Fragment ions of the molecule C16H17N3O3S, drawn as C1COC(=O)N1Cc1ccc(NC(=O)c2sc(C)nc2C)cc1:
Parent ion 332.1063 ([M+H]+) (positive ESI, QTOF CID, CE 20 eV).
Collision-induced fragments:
245.0748 100
140.0173 40
100.0399 29
332.1063 23
247.0725 7
142.0135 2
CCS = 170.9
